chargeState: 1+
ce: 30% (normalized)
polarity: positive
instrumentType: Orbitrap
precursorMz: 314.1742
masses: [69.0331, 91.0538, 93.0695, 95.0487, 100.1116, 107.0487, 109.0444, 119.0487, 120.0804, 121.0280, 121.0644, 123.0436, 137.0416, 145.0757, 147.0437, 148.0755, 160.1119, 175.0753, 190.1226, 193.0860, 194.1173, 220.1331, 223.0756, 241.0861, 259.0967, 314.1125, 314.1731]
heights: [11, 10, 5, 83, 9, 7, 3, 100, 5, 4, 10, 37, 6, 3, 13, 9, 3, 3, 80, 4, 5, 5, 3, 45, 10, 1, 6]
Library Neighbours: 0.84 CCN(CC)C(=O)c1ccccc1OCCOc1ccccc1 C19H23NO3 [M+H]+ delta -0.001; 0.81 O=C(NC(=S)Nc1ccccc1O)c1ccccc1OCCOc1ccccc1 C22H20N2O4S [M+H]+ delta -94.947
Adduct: [M+H]+
Formula: C19H23NO3
Rdbe: 9
Groups: amide, methoxy, benzene ring
Smiles: COc1ccccc1OCCCC(=O)Nc1ccc(C)c(C)c1
